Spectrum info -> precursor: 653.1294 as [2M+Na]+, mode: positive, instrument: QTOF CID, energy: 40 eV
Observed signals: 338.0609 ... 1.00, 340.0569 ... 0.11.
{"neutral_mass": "315.0696", "formula": "C14H18ClNO3S"}
